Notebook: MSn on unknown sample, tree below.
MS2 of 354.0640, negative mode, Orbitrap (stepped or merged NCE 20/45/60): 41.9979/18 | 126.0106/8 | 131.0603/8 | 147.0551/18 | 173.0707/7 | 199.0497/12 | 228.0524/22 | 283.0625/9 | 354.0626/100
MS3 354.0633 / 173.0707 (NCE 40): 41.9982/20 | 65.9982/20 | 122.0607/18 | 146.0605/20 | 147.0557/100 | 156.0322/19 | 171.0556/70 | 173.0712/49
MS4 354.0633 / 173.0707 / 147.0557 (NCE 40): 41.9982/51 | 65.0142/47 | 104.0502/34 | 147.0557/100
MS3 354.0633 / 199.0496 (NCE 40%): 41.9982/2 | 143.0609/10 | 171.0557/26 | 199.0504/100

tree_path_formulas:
C18H13ClN3O3-, minus C8H4ClNO2 gives C10H9N2O-, minus C2H2 gives C8H7N2O-
adduct: [M-H]-
formula: C18H14ClN3O3
smiles: Cc1cc(C)c2c3c(oc2n1)C(=O)N(c1cccc(Cl)c1)CC(=O)N3
name: 4-(3-chlorophenyl)-8,10-dimethyl-3,4-dihydro-1H-pyrido[3',2':4,5]furo[3,2-e][1,4]diazepine-2,5-dione
